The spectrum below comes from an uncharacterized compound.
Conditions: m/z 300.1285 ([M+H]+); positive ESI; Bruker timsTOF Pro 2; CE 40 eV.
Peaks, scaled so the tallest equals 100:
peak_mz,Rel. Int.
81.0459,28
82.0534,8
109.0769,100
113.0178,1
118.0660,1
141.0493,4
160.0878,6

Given [M+H]+, one obtains M = 300.1285 - 1.0073 = 299.1212 Da.
Formula: C15H17N5S, +2.5 ppm, RDBE 10 (one of 30 candidates at 10 ppm).
Candidate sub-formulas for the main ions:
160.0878 C9H10N3+, loss of C6H8N2S
141.0493 C6H9N2S+, loss of C9H9N3
109.0769 C6H9N2+, loss of C9H9N3S
82.0534 C4H6N2+, loss of C11H12N3S
81.0459 C4H5N2+, loss of C11H13N3S
Fragment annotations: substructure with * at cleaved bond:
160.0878 *c1nnc(-c2ccc(C)cc2)[nH]1
141.0493 *SCc1nccn1CC
109.0769 *Cc1nccn1CC
Identified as 3-{[(1-ethyl-1H-imidazol-2-yl)methyl]sulfanyl}-5-(4-methylphenyl)-4H-1,2,4-triazole (C15H17N5S); SMILES: CCn1ccnc1CSc1nnc(-c2ccc(C)cc2)[nH]1
